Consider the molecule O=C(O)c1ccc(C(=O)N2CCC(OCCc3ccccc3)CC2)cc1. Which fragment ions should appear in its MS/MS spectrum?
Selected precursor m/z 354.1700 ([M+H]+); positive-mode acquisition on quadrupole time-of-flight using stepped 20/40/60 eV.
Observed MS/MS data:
strong (>30%): 149.025 232.098
medium (5-30%): 105.071 121.029 354.171
weak (<5%): 178.051
Collision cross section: 184.2
